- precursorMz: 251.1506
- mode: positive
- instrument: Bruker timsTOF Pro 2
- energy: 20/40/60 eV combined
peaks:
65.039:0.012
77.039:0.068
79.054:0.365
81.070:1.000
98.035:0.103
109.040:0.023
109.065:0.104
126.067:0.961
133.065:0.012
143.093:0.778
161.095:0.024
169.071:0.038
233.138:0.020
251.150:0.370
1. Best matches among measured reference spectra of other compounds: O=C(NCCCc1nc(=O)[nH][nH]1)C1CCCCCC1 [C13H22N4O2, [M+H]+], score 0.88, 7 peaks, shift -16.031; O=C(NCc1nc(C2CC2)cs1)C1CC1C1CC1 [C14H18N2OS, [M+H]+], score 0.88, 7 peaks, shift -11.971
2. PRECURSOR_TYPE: [M+H]+
3. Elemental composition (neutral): C12H18N4O2
4. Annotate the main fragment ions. 143.093 C5H11N4O+; 126.067 C5H8N3O+; 81.070 C6H9+
5. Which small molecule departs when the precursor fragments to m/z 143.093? C7H8O
6. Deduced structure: O=C(NCCCc1nc(=O)[nH][nH]1)C1CC2CC2C1
7. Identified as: (1R,3r,5S)-N-[3-(5-oxo-2,5-dihydro-1H-1,2,4-triazol-3-yl)propyl]bicyclo[3.1.0]hexane-3-carboxamide
